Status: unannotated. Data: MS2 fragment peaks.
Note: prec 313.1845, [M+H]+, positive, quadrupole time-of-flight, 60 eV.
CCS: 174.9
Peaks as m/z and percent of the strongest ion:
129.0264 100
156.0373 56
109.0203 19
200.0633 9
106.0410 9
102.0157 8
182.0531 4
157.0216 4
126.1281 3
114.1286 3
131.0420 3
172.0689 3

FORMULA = C15H22F2N4O
GROUPS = amide, tertiary amine, piperidine, pyrimidine
SMILES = CC1(C)CCCN(CCNC(=O)c2cc(C(F)F)ncn2)C1
NAME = 6-(difluoromethyl)-N-[2-(3,3-dimethylpiperidin-1-yl)ethyl]pyrimidine-4-carboxamide
